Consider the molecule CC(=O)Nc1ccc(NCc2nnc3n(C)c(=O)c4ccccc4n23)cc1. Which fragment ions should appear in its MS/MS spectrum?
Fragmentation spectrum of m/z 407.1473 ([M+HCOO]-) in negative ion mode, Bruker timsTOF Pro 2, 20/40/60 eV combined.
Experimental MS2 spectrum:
119.062 -> I=6; 133.041 -> I=22; 148.064 -> I=37; 161.072 -> I=53; 173.060 -> I=5; 199.063 -> I=37; 213.079 -> I=7; 361.141 -> I=100
Collision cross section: 198.2
